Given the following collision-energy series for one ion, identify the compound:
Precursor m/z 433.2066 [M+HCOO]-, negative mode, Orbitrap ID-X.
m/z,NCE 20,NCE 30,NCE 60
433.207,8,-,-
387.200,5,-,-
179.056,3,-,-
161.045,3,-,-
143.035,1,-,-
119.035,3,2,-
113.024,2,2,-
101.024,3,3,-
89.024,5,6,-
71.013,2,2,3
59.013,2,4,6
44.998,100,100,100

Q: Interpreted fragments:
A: 44.998 CHO2-
Q: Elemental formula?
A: C19H32O8
Q: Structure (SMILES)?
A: CC1(C)CC(OC2OC(CO)C(O)C(O)C2O)CC(C)C1(O)C=CC(C)=O
